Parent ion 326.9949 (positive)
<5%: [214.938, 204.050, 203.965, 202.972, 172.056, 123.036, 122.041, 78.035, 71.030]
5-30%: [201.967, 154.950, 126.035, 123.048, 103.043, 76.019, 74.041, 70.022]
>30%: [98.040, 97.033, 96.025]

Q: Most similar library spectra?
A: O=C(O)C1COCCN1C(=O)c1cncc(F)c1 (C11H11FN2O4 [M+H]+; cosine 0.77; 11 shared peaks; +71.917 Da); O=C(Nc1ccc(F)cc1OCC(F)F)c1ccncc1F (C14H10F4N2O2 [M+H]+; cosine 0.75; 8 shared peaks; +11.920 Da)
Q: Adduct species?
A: [M+H]+
Q: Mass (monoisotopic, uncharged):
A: 325.9866
Q: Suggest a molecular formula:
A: C13H9BrF2N2O
Q: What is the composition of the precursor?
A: C13H10BrF2N2O+
Q: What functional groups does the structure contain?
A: amide; benzene ring; pyridine; aryl fluoride; aryl bromide
Q: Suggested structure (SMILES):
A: CN(C(=O)c1cncc(F)c1)c1ccc(Br)cc1F
Q: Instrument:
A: Bruker timsTOF Pro 2
Q: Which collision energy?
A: 60 eV
Q: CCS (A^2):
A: 164.0
